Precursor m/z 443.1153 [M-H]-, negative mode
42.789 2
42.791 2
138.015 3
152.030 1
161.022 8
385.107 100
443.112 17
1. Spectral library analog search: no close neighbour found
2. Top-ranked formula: C21H23F3O5S
3. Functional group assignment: carboxylic acid, thioether, benzene ring, trifluoromethyl
4. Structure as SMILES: OC(=O)COc1ccc(SCC(COc2ccc(C(F)(F)F)cc2)OCC)cc1C
5. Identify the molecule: Seladelpar
6. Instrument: Orbitrap ID-X
7. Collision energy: 20% (normalized)
